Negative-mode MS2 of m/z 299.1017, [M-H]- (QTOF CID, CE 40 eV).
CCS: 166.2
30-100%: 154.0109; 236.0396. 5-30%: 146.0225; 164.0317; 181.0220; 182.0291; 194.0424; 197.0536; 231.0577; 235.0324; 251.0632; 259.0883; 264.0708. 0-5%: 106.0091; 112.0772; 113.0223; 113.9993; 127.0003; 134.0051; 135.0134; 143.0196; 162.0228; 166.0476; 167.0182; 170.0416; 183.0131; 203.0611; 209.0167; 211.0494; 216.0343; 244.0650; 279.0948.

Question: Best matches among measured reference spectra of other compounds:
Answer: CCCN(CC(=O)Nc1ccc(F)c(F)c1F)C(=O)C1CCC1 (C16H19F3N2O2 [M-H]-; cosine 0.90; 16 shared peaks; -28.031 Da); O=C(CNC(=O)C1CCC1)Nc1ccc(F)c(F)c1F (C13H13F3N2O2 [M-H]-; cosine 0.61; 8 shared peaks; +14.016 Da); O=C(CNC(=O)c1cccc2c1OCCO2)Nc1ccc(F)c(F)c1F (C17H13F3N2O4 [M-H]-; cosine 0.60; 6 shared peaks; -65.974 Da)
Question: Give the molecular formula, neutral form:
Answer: C14H15F3N2O2
Question: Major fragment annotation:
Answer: 264.0708 C13H10F2N2O2-, 251.0632 C12H9F2N2O2-, 235.0324 C11H5F2N2O2-, 231.0577 C12H8FN2O2-, 197.0536 C9H7F2N2O-, 181.0220 C8H3F2N2O-, 154.0109 C7H2F2NO-, 146.0225 C6H3F3N-
Question: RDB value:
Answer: 7
Question: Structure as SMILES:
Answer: CN(CC(=O)Nc1ccc(F)c(F)c1F)C(=O)C1CCC1
